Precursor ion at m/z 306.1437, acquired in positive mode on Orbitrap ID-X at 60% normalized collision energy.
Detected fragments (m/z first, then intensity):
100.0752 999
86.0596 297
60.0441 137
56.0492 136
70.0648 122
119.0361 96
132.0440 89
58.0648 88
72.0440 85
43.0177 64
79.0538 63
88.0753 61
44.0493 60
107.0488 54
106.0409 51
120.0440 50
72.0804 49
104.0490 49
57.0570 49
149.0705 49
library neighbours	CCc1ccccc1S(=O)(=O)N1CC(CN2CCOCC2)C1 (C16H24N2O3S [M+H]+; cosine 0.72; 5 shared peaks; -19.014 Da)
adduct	[M+H]+
neutral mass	305.1376
formula	C15H19N3O4
rdbe	8
name	N'-{4-[2-(4-morpholinyl)-2-oxoethoxy]benzylidene}acetohydrazide
smiles	CC(=O)NN=Cc1ccc(OCC(=O)N2CCOCC2)cc1
